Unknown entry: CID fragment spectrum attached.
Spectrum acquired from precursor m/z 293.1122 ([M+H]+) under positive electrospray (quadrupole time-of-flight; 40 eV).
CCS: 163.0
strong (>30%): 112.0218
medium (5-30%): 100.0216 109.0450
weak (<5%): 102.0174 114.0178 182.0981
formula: C15H17FN2OS
smiles: CCN(CCc1nccs1)C(=O)Cc1cccc(F)c1
name: N-ethyl-2-(3-fluorophenyl)-N-[2-(1,3-thiazol-2-yl)ethyl]acetamide
